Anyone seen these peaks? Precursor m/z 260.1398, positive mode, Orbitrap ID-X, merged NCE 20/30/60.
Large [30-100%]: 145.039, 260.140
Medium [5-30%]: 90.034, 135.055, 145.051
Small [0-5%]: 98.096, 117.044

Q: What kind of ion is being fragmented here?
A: [M+H]+
Q: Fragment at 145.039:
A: C8H5N2O+
Q: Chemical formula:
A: C14H17N3O2
Q: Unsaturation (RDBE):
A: 8
Q: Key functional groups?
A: amide, alcohol, benzene ring, piperidine, pyrazole
Q: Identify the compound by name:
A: methanone,[4-(hydroxymethyl)-1-piperidinyl]-1h-indazol-5-yl-
Q: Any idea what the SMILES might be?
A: O=C(c1ccc2[nH]ncc2c1)N1CCC(CO)CC1
